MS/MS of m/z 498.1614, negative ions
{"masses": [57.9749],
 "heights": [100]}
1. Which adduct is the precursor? [M-H]-
2. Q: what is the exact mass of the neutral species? 499.1690
3. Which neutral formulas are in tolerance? C24H26FN5O4S (-0.6 ppm), C24H23F6N3O2 (-1.5 ppm), C15H29N7O10S (-2.0 ppm); 173 CHNOPSFCl formulas within 5 ppm
4. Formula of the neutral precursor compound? C24H26FN5O4S
5. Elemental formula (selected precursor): C24H25FN5O4S-
6. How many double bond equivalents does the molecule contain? 14
7. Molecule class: Benzenoids > Benzene and substituted derivatives > Anilides
8. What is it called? N-(2-FLUOROPHENYL)-5-[(4-{[3-(MORPHOLIN-4-YL)PROPYL]CARBAMOYL}PHENOXY)METHYL]-1,3,4-THIADIAZOLE-2-CARBOXAMIDE
9. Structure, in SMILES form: O=C(NCCCN1CCOCC1)c1ccc(OCc2nnc(C(=O)Nc3ccccc3F)s2)cc1
10. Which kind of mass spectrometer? Orbitrap ID-X
11. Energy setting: NCE 20
